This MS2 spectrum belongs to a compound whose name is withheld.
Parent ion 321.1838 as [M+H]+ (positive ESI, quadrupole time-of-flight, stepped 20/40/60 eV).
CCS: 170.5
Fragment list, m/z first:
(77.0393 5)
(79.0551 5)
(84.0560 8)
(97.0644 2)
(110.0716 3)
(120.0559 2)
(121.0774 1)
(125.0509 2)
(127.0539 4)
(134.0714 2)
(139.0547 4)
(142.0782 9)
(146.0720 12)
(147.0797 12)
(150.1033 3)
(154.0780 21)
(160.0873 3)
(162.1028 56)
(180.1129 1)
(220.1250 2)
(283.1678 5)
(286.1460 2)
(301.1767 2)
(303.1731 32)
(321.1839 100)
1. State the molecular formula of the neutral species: C15H21FN6O
2. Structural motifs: alcohol; aniline nitrogen; pyrimidine; aryl fluoride
3. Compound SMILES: CCc1ncnc(NCC2CC(c3nncn3C)CC2O)c1F
